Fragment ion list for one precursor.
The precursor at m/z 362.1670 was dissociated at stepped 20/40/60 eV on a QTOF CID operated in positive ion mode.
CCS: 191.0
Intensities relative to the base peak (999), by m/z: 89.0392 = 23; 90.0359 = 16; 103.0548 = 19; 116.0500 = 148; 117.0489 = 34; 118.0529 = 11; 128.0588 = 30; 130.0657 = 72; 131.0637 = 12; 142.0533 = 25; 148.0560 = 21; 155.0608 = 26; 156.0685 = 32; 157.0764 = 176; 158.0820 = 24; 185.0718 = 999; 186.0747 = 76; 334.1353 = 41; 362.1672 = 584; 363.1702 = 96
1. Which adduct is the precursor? [M+H]+
2. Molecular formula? C22H20FN3O
3. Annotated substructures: amide, benzene ring, pyrazole, aryl fluoride
4. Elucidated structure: Cc1ccnn1-c1ccc(C(=O)N2CC3(CCC3)c3c(F)cccc32)cc1
